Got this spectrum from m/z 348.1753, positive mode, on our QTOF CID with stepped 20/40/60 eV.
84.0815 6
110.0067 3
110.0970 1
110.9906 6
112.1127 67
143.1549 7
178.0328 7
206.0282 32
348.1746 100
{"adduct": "[M+H]+", "formula": "C18H25N3O2S", "diagnostic_ions": "84.0815 = tetrahydropyridinium (piperidine type)", "smiles": "CCN1CCC(N(C)C(=O)Cc2nc(-c3ccsc3)oc2C)CC1"}
